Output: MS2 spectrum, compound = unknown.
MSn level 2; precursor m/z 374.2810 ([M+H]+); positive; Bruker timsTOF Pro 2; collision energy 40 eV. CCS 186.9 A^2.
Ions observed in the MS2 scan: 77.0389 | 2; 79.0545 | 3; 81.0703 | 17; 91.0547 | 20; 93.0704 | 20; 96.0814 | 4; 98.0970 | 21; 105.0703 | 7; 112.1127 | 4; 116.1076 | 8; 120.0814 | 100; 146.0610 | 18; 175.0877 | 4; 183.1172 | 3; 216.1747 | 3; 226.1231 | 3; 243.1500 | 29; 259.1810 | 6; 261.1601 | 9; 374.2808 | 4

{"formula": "C22H35N3O2", "smiles": "CC1CC(C)CN(Cc2ccc(CNC(=O)NCC3CCC(O)C3)cc2)C1"}
